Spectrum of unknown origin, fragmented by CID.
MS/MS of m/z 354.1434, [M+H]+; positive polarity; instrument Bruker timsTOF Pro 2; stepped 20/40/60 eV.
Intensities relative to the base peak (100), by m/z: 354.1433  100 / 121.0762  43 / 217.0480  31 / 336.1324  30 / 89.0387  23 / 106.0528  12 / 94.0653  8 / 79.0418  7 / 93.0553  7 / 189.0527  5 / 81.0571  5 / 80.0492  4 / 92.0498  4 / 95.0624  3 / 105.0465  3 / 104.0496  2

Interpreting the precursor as [M+H]+ gives M = 354.1434 - 1.0073, i.e. 353.1361 Da.
68 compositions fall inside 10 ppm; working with C17H18F3N3O2 (+2.9 ppm; RDBE 9).
Fragment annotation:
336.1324 C17H17F3N3O+, loss of water (H2O)
217.0480 C10H8F3O2+, loss of C7H11N3
121.0762 C7H9N2+, loss of C10H10F3NO2
106.0528 C6H6N2+, loss of C11H13F3NO2
94.0653 C6H8N+, loss of C11H11F3N2O2
89.0387 C7H5+, loss of C10H14F3N3O2
79.0418 C5H5N+, loss of C12H14F3N2O2
Fragment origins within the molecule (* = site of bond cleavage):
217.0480 *C(=O)c1ccc(COCC(F)(F)F)cc1
121.0762 *c1ccc(N(C)C)cn1
89.0387 *Cc1ccc(*)cc1
79.0418 *c1ccc(*)nc1
Everything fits CN(C)c1ccc(NC(=O)c2ccc(COCC(F)(F)F)cc2)nc1, a C17H18F3N3O2 molecule.
